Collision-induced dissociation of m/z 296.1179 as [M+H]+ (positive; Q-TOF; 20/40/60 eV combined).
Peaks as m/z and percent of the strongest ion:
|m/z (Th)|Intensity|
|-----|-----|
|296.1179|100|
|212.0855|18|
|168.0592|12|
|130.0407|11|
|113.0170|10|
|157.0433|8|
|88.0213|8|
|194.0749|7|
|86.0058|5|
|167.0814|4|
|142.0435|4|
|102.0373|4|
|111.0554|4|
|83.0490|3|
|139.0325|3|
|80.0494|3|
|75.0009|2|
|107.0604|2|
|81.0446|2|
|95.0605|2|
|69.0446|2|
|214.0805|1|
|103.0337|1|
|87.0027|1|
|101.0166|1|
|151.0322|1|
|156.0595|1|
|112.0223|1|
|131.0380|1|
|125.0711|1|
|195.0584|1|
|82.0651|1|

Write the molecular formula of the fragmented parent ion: C12H18N5O2S+
Major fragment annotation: 212.0855 C9H14N3OS+, 168.0592 C7H10N3S+, 130.0407 C7H4N3+
Proposed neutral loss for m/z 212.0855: C3H4N2O
What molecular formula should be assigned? C12H17N5O2S
Proposed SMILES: C(C)c1nsc(NCC2CCC(c3nc(C)no3)O2)n1
